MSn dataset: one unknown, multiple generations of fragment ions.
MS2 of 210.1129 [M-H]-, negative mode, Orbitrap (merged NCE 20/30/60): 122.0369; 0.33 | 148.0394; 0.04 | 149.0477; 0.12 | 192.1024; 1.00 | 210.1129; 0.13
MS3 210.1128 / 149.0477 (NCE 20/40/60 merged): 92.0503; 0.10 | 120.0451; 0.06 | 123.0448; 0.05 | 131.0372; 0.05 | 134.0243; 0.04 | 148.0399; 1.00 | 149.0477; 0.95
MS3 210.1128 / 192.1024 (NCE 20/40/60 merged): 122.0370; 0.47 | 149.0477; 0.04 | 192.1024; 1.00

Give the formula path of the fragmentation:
C11H16NO3-, minus C3H9O gives C8H7NO2-
C11H16NO3-, minus H2O gives C11H14NO2-
Question: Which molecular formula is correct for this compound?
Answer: C11H17NO3
Question: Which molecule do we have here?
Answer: Isoproterenol
Question: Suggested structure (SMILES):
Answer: CC(C)NCC(O)c1ccc(O)c(O)c1
